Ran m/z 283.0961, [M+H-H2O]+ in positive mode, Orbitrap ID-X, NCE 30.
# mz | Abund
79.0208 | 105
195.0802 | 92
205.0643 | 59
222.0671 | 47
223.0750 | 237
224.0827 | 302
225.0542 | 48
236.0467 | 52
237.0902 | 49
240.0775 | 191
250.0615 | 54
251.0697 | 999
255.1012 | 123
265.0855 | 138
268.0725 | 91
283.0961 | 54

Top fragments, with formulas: 268.0725 C16H12O4+; 265.0855 C17H13O3+; 255.1012 C16H15O3+; 251.0697 C16H11O3+; 240.0775 C15H12O3+; 224.0827 C15H12O2+; 223.0750 C15H11O2+; 195.0802 C14H11O+
Formula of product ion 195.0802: C14H11O+
Which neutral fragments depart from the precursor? CH3 (a methyl radical) to 268.0725; H2O (water) to 265.0855; CO (carbon monoxide) to 255.1012; CH4O (methanol) to 251.0697
So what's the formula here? C17H16O5
Structure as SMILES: COc1cccc(C(O)C2OC(=O)c3ccccc32)c1OC
